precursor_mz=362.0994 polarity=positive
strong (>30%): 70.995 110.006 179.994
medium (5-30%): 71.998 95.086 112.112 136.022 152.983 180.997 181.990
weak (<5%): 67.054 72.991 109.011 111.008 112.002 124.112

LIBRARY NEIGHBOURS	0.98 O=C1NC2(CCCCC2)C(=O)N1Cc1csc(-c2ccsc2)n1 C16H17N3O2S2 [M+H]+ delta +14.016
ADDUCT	[M+H]+
FORMULA	C17H19N3O2S2
FRAGMENTS	179.994 C8H6NS2+; 124.112 C8H14N+; 112.112 C7H14N+; 95.086 C7H11+; 67.054 C5H7+
GROUPS	imide; urea; thiophene; thiazole
NAME	3-{[2-(thiophen-2-yl)-1,3-thiazol-4-yl]methyl}-1,3-diazaspiro[4.6]undecane-2,4-dione
SMILES	O=C1NC2(CCCCCC2)C(=O)N1Cc1csc(-c2cccs2)n1
INSTRUMENT	Bruker timsTOF Pro 2
COLLISION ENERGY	60 eV
CCS	184.7
